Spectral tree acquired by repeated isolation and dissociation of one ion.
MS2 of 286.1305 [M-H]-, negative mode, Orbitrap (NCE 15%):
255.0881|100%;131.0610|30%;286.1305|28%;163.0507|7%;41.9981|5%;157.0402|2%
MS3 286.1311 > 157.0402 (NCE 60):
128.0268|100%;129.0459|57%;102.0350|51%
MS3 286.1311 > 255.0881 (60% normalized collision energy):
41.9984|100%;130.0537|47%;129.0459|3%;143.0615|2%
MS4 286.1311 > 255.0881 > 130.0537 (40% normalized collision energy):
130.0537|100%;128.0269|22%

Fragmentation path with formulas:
C14H16N5O2- -(C5H11N3O)-> C9H5N2O-
C14H16N5O2- -(CH5N)-> C13H11N4O2- -(C5H5N2O2)-> C8H6N2-
Best-fit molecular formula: C14H17N5O2. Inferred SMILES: CNC(=O)NC1CN(C(=O)Cc2ccc3cn[nH]c3c2)C1.
